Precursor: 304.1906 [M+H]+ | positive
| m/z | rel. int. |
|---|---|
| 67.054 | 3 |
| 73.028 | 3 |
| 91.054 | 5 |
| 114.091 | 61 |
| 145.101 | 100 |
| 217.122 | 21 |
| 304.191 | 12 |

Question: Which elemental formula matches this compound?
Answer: C18H25NO3
Question: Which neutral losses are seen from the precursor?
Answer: C4H9NO (morpholine) to 217.122
Question: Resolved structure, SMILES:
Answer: O=C(OCCN1CCOCC1)C1(c2ccccc2)CCCC1
Question: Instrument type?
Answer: Orbitrap ID-X
Question: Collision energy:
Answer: 30% (normalized)
